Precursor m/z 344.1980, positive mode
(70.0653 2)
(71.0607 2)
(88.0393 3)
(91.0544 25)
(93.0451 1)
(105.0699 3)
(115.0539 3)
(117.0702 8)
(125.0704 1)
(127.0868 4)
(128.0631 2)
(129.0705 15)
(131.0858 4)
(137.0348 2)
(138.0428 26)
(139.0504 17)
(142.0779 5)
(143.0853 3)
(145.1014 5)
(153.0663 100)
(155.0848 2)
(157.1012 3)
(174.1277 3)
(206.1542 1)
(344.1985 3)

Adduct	[M+H]+
Neutral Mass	343.1896
Formula	C19H25N3O3
Rdbe	9
Groups	amide, alcohol, methoxy, benzene ring, piperidine, pyrazole
Smiles	COc1c(C(=O)N2CCC(c3ccccc3)C(CO)C2)c(C)nn1C
Instrument	Bruker timsTOF Pro 2
Collision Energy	40 eV
Ccs	183.3
